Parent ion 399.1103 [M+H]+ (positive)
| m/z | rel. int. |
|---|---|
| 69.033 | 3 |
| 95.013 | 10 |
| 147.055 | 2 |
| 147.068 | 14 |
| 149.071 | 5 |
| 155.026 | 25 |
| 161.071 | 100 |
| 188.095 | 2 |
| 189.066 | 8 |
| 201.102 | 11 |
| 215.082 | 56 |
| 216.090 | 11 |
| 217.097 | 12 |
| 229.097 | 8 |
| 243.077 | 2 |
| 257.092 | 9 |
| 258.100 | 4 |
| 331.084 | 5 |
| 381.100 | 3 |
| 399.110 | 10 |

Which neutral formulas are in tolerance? C12H20F5N2O5P (+0.1 ppm), C21H19ClN2O4 (-0.8 ppm), C10H24ClFN4O7S (-2.0 ppm), C15H14N10O2S (+2.1 ppm); 97 CHNOPSFCl formulas within 5 ppm
Which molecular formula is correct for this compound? C21H19ClN2O4
Annotated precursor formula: C21H20ClN2O4+
How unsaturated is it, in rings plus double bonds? 13
Compound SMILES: Cc1ccc(NC(=O)c2ccco2)cc1NC(=O)COc1ccc(Cl)cc1C
Instrument: Orbitrap ID-X
Which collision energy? NCE 30
